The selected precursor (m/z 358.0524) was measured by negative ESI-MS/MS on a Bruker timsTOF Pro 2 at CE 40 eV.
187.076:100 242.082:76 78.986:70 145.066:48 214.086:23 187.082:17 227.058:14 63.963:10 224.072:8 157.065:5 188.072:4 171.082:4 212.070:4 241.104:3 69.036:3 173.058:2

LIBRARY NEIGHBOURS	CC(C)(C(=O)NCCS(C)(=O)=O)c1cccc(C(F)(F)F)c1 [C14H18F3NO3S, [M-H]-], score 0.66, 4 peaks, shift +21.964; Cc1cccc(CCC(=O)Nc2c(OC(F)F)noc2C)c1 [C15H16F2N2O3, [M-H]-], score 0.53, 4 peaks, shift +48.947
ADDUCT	[M+Cl]-
CANDIDATE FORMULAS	C13H11F2N5O3 (0.0 ppm), C15H17NO5S (+0.8 ppm), C15H14FNO6 (+7.7 ppm); 66 CHNOPSFCl formulas within 10 ppm
FORMULA	C15H17NO5S
FRAGMENTS	242.082 C14H12NO3-; 227.058 C13H9NO3-; 224.072 C14H10NO2-; 214.086 C13H12NO2-; 187.076 C12H11O2-; 145.066 C10H9O-; 78.986 CH3O2S-; 63.963 O2S-
RDBE	8
GROUPS	amide; sulfone; alcohol; benzene ring; furan
SMILES	CCc1ccc2occ(C(=O)NC3CS(=O)(=O)CC3O)c2c1
